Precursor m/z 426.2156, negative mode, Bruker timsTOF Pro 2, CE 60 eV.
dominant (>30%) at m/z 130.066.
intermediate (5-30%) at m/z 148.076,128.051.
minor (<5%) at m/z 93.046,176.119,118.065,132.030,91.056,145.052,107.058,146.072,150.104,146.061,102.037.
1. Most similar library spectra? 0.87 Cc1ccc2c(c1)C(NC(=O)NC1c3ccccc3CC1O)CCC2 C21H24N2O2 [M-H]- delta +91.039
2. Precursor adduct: [M+HCOO]-
3. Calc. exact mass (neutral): 381.2165
4. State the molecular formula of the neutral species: C21H27N5O2
5. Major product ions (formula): 148.076 C9H10NO-, 130.066 C9H8N-, 128.051 C9H6N-
6. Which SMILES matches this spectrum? CN1CCN(c2ncccc2CNC(=O)NC2c3ccccc3CC2O)CC1
